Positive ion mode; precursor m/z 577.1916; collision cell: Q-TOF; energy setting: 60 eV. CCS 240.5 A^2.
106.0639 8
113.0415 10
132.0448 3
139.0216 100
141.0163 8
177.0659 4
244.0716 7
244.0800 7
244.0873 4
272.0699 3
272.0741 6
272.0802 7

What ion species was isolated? [2M+H]+
Chemical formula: C15H16N2O2S
Which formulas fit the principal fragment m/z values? 272.0741 C15H14NO2S+; 244.0800 C14H14NOS+; 139.0216 C7H7OS+; 113.0415 C6H9S+; 106.0639 C7H8N+
How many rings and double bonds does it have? 9
Annotation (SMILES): Cc1cc(C(=O)Nc2ccc(CC(N)=O)cc2)c(C)s1
